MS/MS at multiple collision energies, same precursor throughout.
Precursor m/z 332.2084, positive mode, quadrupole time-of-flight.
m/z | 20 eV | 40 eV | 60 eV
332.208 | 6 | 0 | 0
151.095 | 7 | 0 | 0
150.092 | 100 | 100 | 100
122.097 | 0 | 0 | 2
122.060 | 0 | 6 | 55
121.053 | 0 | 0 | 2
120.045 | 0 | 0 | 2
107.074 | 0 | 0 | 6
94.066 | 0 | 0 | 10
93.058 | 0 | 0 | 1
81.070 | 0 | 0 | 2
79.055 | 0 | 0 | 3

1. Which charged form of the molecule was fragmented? [M+H]+
2. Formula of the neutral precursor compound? C17H25N5O2
3. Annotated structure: CCn1c(C)cc(C(=O)N(C)CC2OCCC2c2ncn[nH]2)c1C
4. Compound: 1-ethyl-N,2,5-trimethyl-N-{[(2S,3S)-3-(1H-1,2,4-triazol-5-yl)oxolan-2-yl]methyl}-1H-pyrrole-3-carboxamide
